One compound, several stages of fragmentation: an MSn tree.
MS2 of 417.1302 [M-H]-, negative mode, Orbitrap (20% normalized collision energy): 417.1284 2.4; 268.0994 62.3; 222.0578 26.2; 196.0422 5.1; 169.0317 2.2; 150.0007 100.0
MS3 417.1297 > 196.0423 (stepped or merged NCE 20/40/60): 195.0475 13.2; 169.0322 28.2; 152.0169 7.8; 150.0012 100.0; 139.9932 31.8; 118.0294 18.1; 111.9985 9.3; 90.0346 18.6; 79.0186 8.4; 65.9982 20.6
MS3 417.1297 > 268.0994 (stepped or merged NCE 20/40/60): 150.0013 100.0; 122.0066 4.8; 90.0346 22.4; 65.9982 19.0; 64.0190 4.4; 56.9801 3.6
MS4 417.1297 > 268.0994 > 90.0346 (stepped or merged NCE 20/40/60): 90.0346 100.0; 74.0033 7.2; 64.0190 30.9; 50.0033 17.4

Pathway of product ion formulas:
C21H25N2O3S2- -(C12H15NOS)-> C9H10NO2S-
FORMULA	C21H26N2O3S2
SMILES	CCOC(=O)c1c(NC(=S)NCc2ccccc2)sc2c1CC(C)(CC)OC2
